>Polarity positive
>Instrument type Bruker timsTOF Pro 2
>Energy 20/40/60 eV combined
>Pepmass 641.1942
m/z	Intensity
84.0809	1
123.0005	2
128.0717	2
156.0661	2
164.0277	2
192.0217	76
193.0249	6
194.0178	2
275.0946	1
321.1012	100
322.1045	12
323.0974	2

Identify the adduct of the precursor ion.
[2M+H]+
Chemical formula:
C16H17ClN2O3
Precursor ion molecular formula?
C32H35Cl2N4O6+
Peak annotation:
192.0217 C10H7ClNO+
Can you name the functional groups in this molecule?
carboxylic acid; amide; benzene ring; indole; pyrrolidine; aryl chloride
Canonical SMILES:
C1N(C(=O)c2c(Cl)c3ccccc3n2C)CCC1(C)C(=O)O
